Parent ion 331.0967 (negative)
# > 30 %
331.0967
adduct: [M-H]-
candidate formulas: C16H17ClN4O2 (-0.1 ppm), C9H17ClN10S (-2.1 ppm), C19H15F3O2 (+4.7 ppm); 40 CHNOPSFCl formulas within 5 ppm
formula: C16H17ClN4O2
instrument: Orbitrap ID-X
collision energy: 20% (normalized)
